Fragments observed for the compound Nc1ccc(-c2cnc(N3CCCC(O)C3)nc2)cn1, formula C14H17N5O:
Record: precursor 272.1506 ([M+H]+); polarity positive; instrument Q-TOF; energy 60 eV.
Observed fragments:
102.0350 [69]
119.0612 [61]
129.0460 [100]
144.0563 [52]
156.0571 [83]
183.0688 [74]
200.0941 [74]
209.0832 [94]
CCS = 174.2
